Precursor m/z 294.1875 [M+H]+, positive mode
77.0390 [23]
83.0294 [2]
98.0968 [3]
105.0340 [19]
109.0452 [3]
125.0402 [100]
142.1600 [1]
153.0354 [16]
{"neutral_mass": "293.1791", "formula": "C17H24FNO2", "fragments": "153.0354 C8H6FO2+, 125.0402 C7H6FO+, 109.0452 C7H6F+, 105.0340 C7H5O+, 77.0390 C6H5+", "name": "2-fluoro-4-{[4-methyl-4-(propan-2-yl)piperidin-1-yl]methyl}benzoic acid", "smiles": "c1(CN2CCC(C)(C(C)C)CC2)ccc(C(=O)O)c(F)c1", "instrument": "Bruker timsTOF Pro 2", "collision_energy": "60 eV", "ccs": "176.4"}
